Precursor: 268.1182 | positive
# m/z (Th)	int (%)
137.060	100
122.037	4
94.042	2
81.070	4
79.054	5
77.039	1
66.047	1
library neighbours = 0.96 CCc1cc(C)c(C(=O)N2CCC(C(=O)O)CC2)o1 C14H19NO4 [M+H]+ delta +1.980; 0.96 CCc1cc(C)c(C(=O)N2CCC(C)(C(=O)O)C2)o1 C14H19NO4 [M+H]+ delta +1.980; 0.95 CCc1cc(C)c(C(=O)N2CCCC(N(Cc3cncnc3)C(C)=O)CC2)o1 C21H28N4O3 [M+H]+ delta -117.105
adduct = [M+H]+
formula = C13H17NO5
precursor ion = C13H18NO5+
fragments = 137.060 C8H9O2+, 122.037 C7H6O2+, 81.070 C6H9+, 79.054 C6H7+
smiles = o1c(CC)cc(C)c1C(=O)N1CCOC(C(=O)O)C1
instrument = Bruker timsTOF Pro 2
collision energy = 40 eV
ccs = 157.7
